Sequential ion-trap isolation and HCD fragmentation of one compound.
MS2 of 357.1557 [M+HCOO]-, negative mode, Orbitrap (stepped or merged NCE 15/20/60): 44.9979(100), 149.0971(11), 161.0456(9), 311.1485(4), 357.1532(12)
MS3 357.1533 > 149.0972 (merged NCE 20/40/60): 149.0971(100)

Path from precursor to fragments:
C17H25O8- -(C7H12O7)-> C10H13O-
FORMULA: C16H24O6
SMILES: Cc1ccc(C(C)C)c(OC2OC(CO)C(O)C(O)C2O)c1
NAME: Thymol beta-D-glucopyranoside
REPORTED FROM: Chiliadenus montanus
